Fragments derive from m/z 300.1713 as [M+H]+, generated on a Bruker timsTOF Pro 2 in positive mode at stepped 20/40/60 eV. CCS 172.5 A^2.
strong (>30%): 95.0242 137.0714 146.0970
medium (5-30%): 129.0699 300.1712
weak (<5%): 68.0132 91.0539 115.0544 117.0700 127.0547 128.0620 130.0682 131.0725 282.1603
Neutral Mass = 299.1634
Precursor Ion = C17H22N3O2+
Fragments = 146.0970 C10H12N+; 137.0714 C7H9N2O+; 95.0242 C4H3N2O+
Formula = C17H21N3O2
Rdbe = 9
Groups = amide; alcohol; benzene ring; pyrazole
Smiles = CCCn1cc(C(=O)N2CCc3ccccc3C2CO)cn1
